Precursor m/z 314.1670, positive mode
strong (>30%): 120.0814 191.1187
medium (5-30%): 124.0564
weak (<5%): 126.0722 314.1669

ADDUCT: [M+H]+
NEUTRAL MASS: 313.1590
FORMULA: C18H20FN3O
PRECURSOR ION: C18H21FN3O+
GROUPS: lactam, secondary amine, benzene ring, pyridine, aryl fluoride
SMILES: CC(NC1CC(C)N(c2ccccc2)C1=O)c1cncc(F)c1
INSTRUMENT: Bruker timsTOF Pro 2
COLLISION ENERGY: 20 eV
CCS: 174.8
